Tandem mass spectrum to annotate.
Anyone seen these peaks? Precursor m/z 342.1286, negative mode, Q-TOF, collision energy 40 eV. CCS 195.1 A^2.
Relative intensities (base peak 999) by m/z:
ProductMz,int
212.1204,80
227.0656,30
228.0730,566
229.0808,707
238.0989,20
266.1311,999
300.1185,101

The [M-H]- assignment implies a neutral mass of 342.1286 + 1.0073 = 343.1359 Da.
58 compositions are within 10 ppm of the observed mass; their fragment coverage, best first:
C16H15F2N7 +0.5 ppm, 100%
C18H21N3O2S +1.2 ppm, 100%
C10H17N9O5 +1.8 ppm, 100%
NOTE: C18H21N3O2S and C16H15F2N7 tie on coverage -> reporting C18H21N3O2S (+1.2 ppm, RDBE 10)
Proposed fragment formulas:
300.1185 C16H18N3OS-, loss of ketene (C2H2O)
229.0808 C13H13N2S-, loss of C5H7NO2
228.0730 C13H12N2S-, loss of C5H8NO2
227.0656 C13H11N2S-, loss of C5H9NO2
Formula C18H21N3O2S - structure CC(=O)NC(C)C(=O)Nc1nc(-c2ccc3c(c2)CCCC3)cs1.
